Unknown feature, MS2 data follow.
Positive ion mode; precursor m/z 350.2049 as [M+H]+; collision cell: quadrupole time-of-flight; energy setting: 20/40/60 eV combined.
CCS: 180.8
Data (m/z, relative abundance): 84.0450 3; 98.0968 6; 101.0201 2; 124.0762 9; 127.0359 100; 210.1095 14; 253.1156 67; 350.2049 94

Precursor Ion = C19H26F2N3O+
Formula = C19H25F2N3O
Rdbe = 8
Groups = tertiary amine; urea; benzene ring; piperidine; aryl fluoride
Smiles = C=CCN(C(=O)NC1CCN(Cc2ccc(F)c(F)c2)CC1)C1CC1
